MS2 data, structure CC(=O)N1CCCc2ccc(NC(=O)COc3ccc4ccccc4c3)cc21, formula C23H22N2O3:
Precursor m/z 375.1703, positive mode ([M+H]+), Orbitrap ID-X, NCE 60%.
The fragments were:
Big peaks (> 30 %): 129.0694, 148.0990, 161.0706, 161.1069, 203.1176. Mid-size peaks (5–30 %): 121.0755, 133.0756, 144.0803, 145.0881, 147.0912, 149.1069, 155.0599, 157.0643, 160.0752, 172.0754, 173.0833, 175.0863, 189.1019, 190.1096, 231.1125.
